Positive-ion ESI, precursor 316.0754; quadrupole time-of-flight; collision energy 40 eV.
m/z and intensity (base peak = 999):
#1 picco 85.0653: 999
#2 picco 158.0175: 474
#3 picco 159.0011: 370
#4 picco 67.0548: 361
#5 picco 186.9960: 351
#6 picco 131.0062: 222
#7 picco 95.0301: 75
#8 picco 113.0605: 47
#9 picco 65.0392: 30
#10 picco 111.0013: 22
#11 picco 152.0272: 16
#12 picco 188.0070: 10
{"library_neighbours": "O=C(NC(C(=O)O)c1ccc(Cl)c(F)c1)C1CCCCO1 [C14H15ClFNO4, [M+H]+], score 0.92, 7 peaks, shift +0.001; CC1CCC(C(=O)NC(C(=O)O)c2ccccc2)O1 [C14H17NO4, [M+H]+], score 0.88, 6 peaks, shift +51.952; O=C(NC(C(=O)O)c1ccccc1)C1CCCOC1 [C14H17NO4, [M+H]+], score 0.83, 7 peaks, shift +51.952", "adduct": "[M+H]+", "candidate_formulas": "C13H7F2N7O (+0.3 ppm), C15H13N3O3S (+1.1 ppm), C14H15ClFNO4 (+2.4 ppm), C12H12ClF2N5O (-5.5 ppm); 62 CHNOPSFCl formulas within 10 ppm", "formula": "C14H15ClFNO4", "fragments": "186.9960 C8H5ClFO2+, 159.0011 C7H5ClFO+, 158.0175 C7H6ClFN+, 85.0653 C5H9O+, 67.0548 C5H7+", "rdbe": "7", "smiles": "O=C(NC(C(=O)O)c1ccc(Cl)c(F)c1)C1CCOCC1"}
